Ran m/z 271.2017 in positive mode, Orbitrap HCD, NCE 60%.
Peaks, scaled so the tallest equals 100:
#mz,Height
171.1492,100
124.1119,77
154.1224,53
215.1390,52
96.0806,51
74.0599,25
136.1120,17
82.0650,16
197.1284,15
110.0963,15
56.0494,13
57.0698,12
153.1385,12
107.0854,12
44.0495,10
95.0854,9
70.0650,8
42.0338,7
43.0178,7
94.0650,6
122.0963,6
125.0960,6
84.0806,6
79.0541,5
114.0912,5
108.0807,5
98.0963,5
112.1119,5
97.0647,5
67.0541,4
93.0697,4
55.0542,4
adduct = [M+H]+
fragments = 215.1390 C10H19N2O3+; 171.1492 C9H19N2O+; 154.1224 C9H16NO+; 136.1120 C9H14N+; 124.1119 C8H14N+; 96.0806 C6H10N+; 82.0650 C5H8N+; 74.0599 C3H8NO+
diagnostic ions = 57.0698 = butyl cation
formula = C14H26N2O3
rdbe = 3
smiles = CC1OCC2(CCNCC2)C1NC(=O)OC(C)(C)C
